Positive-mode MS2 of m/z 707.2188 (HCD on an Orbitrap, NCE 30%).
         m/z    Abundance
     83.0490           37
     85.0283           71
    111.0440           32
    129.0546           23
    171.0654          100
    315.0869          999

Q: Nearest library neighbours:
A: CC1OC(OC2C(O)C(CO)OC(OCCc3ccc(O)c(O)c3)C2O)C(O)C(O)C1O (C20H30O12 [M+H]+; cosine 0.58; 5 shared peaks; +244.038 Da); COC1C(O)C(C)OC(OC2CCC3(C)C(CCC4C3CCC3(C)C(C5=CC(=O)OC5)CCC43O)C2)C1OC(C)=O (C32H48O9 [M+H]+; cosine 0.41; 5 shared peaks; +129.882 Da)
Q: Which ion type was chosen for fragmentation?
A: [M+H]+
Q: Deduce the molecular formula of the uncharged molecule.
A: C33H38O17
Q: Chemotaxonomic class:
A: Flavonoid glycosides
Q: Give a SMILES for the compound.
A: COc1ccc(-c2cc(=O)c3c(O)c(OC)c(OC4OC(COC5OC(C)C(O)C(OC(C)=O)C5OC(C)=O)C(O)C(O)C4O)cc3o2)cc1
Q: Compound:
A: Isolinariinn C
